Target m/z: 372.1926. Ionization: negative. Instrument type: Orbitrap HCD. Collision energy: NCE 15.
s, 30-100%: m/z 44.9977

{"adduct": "[M+HCOO]-", "neutral_mass": "327.1947", "candidate_formulas": "C19H25N3O2 (-0.9 ppm), C10H27FN7O2P (-1.2 ppm), C12H25N9S (-3.0 ppm); 13 CHNOPSFCl formulas within 5 ppm", "formula": "C19H25N3O2", "smiles": "CC(C)c1ccc(CCC(=O)NCc2cnc3n2CCOC3)cc1"}
